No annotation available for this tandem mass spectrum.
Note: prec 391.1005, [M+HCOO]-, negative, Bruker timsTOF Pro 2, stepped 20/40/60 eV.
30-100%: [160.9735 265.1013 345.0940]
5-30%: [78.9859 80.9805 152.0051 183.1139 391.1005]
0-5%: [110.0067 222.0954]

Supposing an [M+HCOO]- ion, M works out to 391.1005 - 44.9982 = 346.1023 Da.
Candidates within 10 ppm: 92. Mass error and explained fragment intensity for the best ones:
C12H16F2N6O2S -0.2 ppm, 100%
C12H22ClF2N2O3P -0.5 ppm, 100%
C14H22N2O4S2 +0.6 ppm, 100%
C15H18N6S2 -3.3 ppm, 100%
C9H17F3N6O3S -3.5 ppm, 100%
Equally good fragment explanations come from C14H22N2O4S2 and C15H18N6S2. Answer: C14H22N2O4S2, with +0.6 ppm error and RDBE 5.
Fragment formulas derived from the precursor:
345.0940 C14H21N2O4S2-, loss of formic acid from the adduct (CH2O2)
265.1013 C13H17N2O2S-, loss of C2H6O4S
183.1139 C9H15N2O2-, loss of C6H8O4S2
160.9735 C5H5O2S2-, loss of C10H18N2O4
152.0051 C6H4N2OS-, loss of C9H19O5S
80.9805 C4HS-, loss of C11H22N2O6S
78.9859 CH3O2S-, loss of C14H20N2O4S
Fragment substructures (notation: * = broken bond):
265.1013 *c1ccc(CNC(=O)NCC2(COC)CCC2)s1
183.1139 *CNC(=O)NCC1(COC)CCC1
160.9735 *c1ccc(S(C)(=O)=O)s1
152.0051 *NC(=O)NCc1ccc(*)s1
Identified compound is 1-[(5-methanesulfonylthiophen-2-yl)methyl]-3-{[1-(methoxymethyl)cyclobutyl]methyl}urea; C14H22N2O4S2; COCC1(CNC(=O)NCc2ccc(S(C)(=O)=O)s2)CCC1
